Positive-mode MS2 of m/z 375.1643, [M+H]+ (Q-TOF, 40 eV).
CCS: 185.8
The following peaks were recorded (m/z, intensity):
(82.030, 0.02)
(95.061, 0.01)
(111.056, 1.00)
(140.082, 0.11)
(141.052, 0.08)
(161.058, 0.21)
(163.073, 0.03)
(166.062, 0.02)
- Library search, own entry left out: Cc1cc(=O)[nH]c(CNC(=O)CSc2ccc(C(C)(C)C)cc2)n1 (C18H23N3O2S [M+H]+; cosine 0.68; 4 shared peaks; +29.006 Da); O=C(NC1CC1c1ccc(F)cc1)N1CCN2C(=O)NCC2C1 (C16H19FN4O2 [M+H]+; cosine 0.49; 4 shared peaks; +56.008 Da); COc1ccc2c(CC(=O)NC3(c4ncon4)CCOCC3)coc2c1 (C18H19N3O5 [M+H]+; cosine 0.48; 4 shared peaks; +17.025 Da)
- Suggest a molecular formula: C16H21F3N4O3
- Exercise: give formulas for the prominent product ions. 161.058 C8H8F3+, 141.052 C5H8F3O+, 140.082 C6H10N3O+
- Structure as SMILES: C1C2CC(CC2NC(=O)N2CC(c3nc(C)no3)C2)C1(OC)C(F)(F)F
